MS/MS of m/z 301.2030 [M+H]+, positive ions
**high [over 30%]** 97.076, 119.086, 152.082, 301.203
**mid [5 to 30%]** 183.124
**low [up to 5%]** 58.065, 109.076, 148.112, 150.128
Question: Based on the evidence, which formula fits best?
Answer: C17H24N4O
Question: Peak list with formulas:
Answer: 183.124 C8H15N4O+; 152.082 C7H10N3O+; 119.086 C9H11+; 109.076 C6H9N2+; 97.076 C5H9N2+
Question: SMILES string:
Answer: Cc1ccc(C(C)N(C)C(=O)NCc2cc(C)nn2C)cc1
Question: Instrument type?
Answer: Orbitrap ID-X
Question: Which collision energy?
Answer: 20% (normalized)
